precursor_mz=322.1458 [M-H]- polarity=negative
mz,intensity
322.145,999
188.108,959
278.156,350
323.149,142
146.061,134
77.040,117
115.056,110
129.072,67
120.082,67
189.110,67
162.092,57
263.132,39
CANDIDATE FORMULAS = C15H24F3NOS (0.0 ppm), C13H21N7OS (+0.8 ppm), C11H23FN5O3P (+2.5 ppm), C20H21NO3 (+2.9 ppm); 32 CHNOPSFCl formulas within 10 ppm
FORMULA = C20H21NO3
PRECURSOR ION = C20H20NO3-
NEUTRAL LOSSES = CO2 (carbon dioxide) to 278.156
SMILES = c1cc(C(=O)O)ccc1CN(C)C(=O)CC1CCc2ccccc21
NAME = 4-{[2-(2,3-dihydro-1H-inden-1-yl)-N-methylacetamido]methyl}benzoic acid
INSTRUMENT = Bruker timsTOF Pro 2
COLLISION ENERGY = stepped 20/40/60 eV
CCS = 191.3
